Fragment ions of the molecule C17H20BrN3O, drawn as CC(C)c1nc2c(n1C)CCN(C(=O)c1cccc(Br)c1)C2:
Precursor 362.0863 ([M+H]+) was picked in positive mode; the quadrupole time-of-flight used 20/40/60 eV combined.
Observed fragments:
strong (>30%): 362.087 182.945
medium (5-30%): 154.950 151.124 136.100
weak (<5%): 135.093 163.124 121.076
